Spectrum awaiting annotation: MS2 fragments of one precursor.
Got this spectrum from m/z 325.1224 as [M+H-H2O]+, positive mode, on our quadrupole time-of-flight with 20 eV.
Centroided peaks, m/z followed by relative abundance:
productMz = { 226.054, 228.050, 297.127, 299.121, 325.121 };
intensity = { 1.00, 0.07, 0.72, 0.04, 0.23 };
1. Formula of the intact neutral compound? C15H22N2O5S
2. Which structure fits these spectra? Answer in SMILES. c1(S(=O)(=O)NC(C)C)ccc(C(=O)NCC(C)(C)C(=O)O)cc1
